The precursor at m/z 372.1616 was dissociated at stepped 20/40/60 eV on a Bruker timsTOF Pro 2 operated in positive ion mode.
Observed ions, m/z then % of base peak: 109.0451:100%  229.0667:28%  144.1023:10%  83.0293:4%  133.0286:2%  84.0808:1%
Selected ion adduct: [M+H]+
Assign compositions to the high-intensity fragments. 229.0667 C14H10FO2+, 144.1023 C7H14NO2+, 109.0451 C7H6F+
What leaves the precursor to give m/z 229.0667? C7H13NO2
Diagnostic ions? 109.0451 = fluorobenzyl
Predicted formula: C21H22FNO4
Which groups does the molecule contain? ester, amide, benzene ring, piperidine, aryl fluoride
What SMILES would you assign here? O=C(OCC(=O)N1CCCCC1)c1ccccc1OCc1ccc(F)cc1
